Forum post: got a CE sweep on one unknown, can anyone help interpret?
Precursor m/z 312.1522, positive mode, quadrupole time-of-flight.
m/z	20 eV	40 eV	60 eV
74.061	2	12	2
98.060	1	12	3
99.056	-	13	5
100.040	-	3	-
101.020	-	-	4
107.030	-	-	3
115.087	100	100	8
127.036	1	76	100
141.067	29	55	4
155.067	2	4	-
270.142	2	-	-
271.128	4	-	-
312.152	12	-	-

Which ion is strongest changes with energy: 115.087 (C5H11N2O+) at the low end, 127.036 (C7H5F2+) at the high end.
1. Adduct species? [M+H]+
2. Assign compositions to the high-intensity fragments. 141.067 C6H9N2O2+, 127.036 C7H5F2+, 115.087 C5H11N2O+, 99.056 C4H7N2O+, 98.060 C5H8NO+, 74.061 C3H8NO+
3. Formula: C15H19F2N3O2
4. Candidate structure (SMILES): CC(=O)NC1CN(C(=O)NCC(C)c2ccc(F)cc2F)C1
